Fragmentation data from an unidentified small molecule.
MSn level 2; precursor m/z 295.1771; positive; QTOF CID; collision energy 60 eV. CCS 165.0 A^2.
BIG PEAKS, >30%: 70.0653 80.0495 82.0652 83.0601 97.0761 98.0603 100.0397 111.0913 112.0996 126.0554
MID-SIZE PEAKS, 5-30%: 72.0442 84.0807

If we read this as [M+H]+, the neutral should be 295.1771 - 1.0073 = 294.1698 Da.
13 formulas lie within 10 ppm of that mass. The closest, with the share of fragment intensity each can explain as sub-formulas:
C14H22N4O3 +2.2 ppm, 100%
C9H23ClN8O +5.1 ppm, 94%
C8H23N8O2P +5.7 ppm, 100%
C12H19FN8 -6.3 ppm, 82%
Parsimony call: C14H22N4O3 (+2.2 ppm, RDBE 6) beats C8H23N8O2P, which covers the fragments equally but needs more heteroatom kinds.
Consistent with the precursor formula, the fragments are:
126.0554 C6H8NO2+, loss of C8H15N3O
112.0996 C6H12N2+, loss of C8H11N2O3
111.0913 C6H11N2+, loss of C8H12N2O3
100.0397 C4H6NO2+, loss of C10H17N3O
98.0603 C5H8NO+, loss of C9H15N3O2
97.0761 C5H9N2+, loss of C9H14N2O3
82.0652 C5H8N+, loss of C9H15N3O3
80.0495 C5H6N+, loss of C9H17N3O3
70.0653 C4H8N+, loss of C10H15N3O3
Q: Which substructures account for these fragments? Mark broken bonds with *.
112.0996 *CN1CCCN(*)CC1
111.0913 *CN1CCCN(*)CC1
97.0761 *N1CCCN(*)CC1
ID: Cc1nc(CN2CCCN(C3CC(C)OC3=O)CC2)no1  FORMULA: C14H22N4O3
